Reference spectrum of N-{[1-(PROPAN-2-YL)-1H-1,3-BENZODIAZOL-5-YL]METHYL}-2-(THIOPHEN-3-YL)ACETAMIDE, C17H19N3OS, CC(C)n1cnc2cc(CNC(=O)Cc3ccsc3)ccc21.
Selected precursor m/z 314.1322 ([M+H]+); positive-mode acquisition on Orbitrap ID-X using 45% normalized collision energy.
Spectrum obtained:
(119.0602, 5) (131.0603, 100) (173.1074, 7) (174.0662, 2) (272.0855, 16) (314.1322, 4)
